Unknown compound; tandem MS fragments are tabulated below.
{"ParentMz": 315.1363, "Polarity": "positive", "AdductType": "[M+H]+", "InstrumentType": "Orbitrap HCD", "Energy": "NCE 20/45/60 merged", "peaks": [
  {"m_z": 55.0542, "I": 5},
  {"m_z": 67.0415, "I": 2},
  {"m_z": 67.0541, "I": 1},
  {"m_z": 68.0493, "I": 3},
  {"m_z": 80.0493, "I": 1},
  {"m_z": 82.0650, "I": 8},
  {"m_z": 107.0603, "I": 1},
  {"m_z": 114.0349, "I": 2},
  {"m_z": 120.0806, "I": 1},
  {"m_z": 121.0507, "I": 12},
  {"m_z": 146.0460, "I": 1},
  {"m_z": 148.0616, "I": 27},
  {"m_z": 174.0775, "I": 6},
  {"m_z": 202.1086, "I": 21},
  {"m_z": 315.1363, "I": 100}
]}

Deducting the [M+H]+ adduct from the precursor gives 315.1363 - 1.0073 = 314.1290 Da.
Within 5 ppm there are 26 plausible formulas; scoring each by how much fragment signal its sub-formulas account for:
C15H15FN6O -0.4 ppm, 100%
C7H17ClF2N10 -1.3 ppm, 53%
C18H14N6 +3.3 ppm, 98%
C12H16F2N6O2 -4.0 ppm, 100%
Tied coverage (C15H15FN6O / C12H16F2N6O2). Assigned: C15H15FN6O | -0.4 ppm | RDBE 11
Here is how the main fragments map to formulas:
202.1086 C10H12N5+, loss of C5H4FNO
174.0775 C8H8N5+, loss of C7H8FNO
148.0616 C6H6N5+, loss of C9H10FNO
121.0507 C5H5N4+, loss of C10H11FN2O
82.0650 C5H8N+, loss of C10H8FN5O
55.0542 C4H7+, loss of C11H9FN6O
Fragment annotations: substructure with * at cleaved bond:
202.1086 *CC1CCN(c2ccc3nncn3n2)C1
174.0775 *CCN(C*)c1ccc2nncn2n1
121.0507 *c1ccc2nncn2n1
82.0650 *CC1CCN(*)C1
Structure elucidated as Fc1ccc(OCC2CCN(c3ccc4nncn4n3)C2)nc1; its formula is C15H15FN6O.
